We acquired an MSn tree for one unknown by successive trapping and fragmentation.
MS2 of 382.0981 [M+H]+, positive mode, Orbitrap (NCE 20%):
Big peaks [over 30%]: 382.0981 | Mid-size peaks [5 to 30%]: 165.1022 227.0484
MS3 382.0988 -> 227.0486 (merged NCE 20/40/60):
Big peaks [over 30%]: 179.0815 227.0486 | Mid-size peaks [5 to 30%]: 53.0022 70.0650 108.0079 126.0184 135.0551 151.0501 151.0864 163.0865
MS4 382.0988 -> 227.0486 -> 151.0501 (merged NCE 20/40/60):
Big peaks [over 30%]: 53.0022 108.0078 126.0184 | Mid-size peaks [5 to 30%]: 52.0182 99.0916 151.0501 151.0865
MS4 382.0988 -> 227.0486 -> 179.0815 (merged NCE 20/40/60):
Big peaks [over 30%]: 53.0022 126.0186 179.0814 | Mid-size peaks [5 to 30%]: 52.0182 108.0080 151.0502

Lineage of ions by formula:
C17H21ClN3O3S+ -(C8H10ClN)-> C9H11N2O3S+ -(OS)-> C9H11N2O2+
FORMULA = C17H20ClN3O3S
SMILES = CN1CCCn2cc(S(=O)(=O)NCCc3ccc(Cl)cc3)cc2C1=O
NAME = N-[2-(4-CHLOROPHENYL)ETHYL]-2-METHYL-1-OXO-1H,2H,3H,4H,5H-PYRROLO[1,2-A][1,4]DIAZEPINE-8-SULFONAMIDE
